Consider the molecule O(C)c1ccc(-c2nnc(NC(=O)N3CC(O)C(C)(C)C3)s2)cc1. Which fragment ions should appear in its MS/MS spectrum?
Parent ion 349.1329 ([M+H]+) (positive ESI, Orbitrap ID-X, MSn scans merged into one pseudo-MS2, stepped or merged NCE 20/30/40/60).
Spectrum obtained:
30-100%: 349.1323 [C16H21N4O3S+]	234.0332 [C10H8N3O2S+]	142.0862 [C7H12NO2+]	134.0598	116.1069 [C6H14NO+]	98.0963 [C6H12N+]	81.0696 [C6H9+]. 5-30%: 79.0539 [C6H7+].
